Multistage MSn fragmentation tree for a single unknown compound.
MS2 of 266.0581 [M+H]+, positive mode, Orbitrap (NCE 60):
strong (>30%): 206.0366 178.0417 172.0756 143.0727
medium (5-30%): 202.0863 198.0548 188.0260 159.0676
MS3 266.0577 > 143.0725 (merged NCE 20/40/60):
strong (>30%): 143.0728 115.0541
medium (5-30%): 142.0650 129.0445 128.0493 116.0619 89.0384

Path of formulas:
C13H13ClNO3+ -(C3H4ClO3)-> C10H9N+
{"formula": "C13H12ClNO3", "smiles": "COC(=O)C(O)c1c(C)nc2ccccc2c1Cl"}
